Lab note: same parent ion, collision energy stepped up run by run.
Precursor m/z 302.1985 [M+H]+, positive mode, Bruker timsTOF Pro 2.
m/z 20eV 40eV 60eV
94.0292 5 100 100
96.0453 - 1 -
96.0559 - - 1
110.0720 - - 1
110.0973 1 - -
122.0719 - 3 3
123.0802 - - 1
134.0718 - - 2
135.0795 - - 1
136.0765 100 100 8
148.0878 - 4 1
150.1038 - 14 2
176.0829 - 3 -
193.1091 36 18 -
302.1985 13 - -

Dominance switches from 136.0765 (C8H10NO+) to 94.0292 (C5H4NO+) across the collision energy range.
FRAGMENTS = 193.1091 C9H13N4O+; 150.1038 C8H12N3+; 136.0765 C8H10NO+; 94.0292 C5H4NO+
FORMULA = C16H23N5O
SMILES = n1[nH]c(C)nc1C1CCCCN1C(=O)c1cccn1C(C)C
